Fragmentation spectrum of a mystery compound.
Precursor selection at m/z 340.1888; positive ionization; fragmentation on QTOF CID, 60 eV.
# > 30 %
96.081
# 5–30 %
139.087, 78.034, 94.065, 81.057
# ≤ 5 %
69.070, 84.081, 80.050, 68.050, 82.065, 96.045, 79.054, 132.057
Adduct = [M+H]+
Formula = C17H21N7O
Smiles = Cc1nc(C)n(CC2CCCN2Cc2nc(-c3ccccn3)no2)n1
